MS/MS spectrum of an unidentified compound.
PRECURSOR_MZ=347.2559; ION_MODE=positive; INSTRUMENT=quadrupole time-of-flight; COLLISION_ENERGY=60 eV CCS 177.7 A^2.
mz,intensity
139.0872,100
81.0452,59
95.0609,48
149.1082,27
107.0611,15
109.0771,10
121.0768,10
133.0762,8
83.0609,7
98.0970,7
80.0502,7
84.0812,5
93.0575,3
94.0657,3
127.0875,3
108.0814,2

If [M+H]+ is correct, the neutral compound is 347.2559 - 1.0073 = 346.2486 Da.
Candidate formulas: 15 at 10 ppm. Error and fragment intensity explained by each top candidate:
C18H30N6O +1.5 ppm, 97%
C15H31FN6O2 -1.8 ppm, 81%
C16H35N4O2P -3.3 ppm, 80%
Most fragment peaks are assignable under C18H30N6O, so it is kept (+1.5 ppm, RDBE 7).
Main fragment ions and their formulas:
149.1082 C9H13N2+, loss of C9H18N4O
139.0872 C7H11N2O+, loss of C11H20N4
133.0762 C8H9N2+, loss of C10H22N4O
121.0768 C7H9N2+, loss of C11H22N4O
109.0771 C6H9N2+, loss of C12H22N4O
107.0611 C6H7N2+, loss of C12H24N4O
95.0609 C5H7N2+, loss of C13H24N4O
83.0609 C4H7N2+, loss of C14H24N4O
81.0452 C4H5N2+, loss of C14H26N4O
This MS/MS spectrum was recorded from COCCn1cc(CNCC2CCCN(C)C2c2ccnn2C)cn1, which has the formula C18H30N6O.
